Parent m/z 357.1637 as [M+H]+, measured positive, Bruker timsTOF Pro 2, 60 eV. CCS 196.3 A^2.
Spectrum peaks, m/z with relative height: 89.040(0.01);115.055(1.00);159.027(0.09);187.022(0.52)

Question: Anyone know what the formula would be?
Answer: C20H24N2O2S
Question: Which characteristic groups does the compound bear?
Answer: amide, lactam, benzene ring, thiophene
Question: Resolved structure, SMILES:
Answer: CC(C)(C)C1NC(=O)CCC1NC(=O)c1ccc(-c2ccccc2)s1
Question: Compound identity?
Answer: N-[(2S,3R)-2-tert-butyl-6-oxopiperidin-3-yl]-5-phenylthiophene-2-carboxamide
